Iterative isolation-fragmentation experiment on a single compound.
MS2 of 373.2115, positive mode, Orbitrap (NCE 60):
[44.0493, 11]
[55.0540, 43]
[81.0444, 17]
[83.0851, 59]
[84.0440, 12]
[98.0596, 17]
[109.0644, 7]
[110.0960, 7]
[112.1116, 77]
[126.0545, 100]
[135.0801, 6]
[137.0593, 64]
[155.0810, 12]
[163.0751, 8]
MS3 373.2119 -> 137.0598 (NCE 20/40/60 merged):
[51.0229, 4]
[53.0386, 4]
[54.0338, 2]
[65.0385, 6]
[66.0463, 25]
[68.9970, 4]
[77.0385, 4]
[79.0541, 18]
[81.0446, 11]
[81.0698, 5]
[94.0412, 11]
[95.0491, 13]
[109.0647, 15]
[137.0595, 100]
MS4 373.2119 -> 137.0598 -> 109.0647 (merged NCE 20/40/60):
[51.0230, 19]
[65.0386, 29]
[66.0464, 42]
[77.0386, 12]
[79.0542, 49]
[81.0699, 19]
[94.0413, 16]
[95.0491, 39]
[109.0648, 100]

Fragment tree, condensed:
C21H29N2O4+ -(C13H20N2O2)-> C8H9O2+ -(CO)-> C7H9O+
1. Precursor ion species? [M+H]+
2. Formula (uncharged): C21H28N2O4
3. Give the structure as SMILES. COc1ccc2c(c1)OCCN(C(=O)C1CC(=O)N(C3CCCCC3)C1)C2
